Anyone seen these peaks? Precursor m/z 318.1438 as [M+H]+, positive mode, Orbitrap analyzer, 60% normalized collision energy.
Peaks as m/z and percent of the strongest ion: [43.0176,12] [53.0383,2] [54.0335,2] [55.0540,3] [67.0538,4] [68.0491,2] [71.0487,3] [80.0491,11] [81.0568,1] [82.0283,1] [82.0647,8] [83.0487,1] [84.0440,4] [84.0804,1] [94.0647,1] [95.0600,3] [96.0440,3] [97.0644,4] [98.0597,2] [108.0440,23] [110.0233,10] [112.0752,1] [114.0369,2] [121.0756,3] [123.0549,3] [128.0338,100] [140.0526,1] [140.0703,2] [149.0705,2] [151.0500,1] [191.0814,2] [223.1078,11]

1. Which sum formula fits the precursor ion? C16H20N3O4+
2. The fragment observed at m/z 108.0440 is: C6H6NO+
3. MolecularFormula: C16H19N3O4
4. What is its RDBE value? 9
5. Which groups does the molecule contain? amide, methoxy, pyridine, pyrrolidine
6. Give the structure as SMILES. COC1CC(COc2cccnc2)N(C(=O)c2cc(C)on2)C1
